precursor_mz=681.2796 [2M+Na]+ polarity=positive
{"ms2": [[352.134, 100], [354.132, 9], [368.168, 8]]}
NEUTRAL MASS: 329.1449
FORMULA: C19H23NO2S
INSTRUMENT: Bruker timsTOF Pro 2
COLLISION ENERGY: 20/40/60 eV combined
CCS: 257.9
